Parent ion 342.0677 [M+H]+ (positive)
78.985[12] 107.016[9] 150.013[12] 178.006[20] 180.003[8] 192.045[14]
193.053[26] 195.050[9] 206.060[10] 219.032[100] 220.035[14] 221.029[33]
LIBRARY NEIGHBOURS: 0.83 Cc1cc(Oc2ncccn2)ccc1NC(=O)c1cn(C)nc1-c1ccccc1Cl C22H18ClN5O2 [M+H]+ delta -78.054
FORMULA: C14H16ClN3O3S
PRECURSOR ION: C14H17ClN3O3S+
FRAGMENTS: 219.032 C11H8ClN2O+, 193.053 C10H10ClN2+, 107.016 C3H7O2S+, 78.985 CH3O2S+
NAME: 1-(4-chlorophenyl)-N-(2-methanesulfonylethyl)-3-methyl-1H-pyrazole-4-carboxamide
SMILES: c1cc(-n2cc(C(=O)NCCS(C)(=O)=O)c(C)n2)ccc1Cl
INSTRUMENT: Bruker timsTOF Pro 2
COLLISION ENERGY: 40 eV
CCS: 182.3
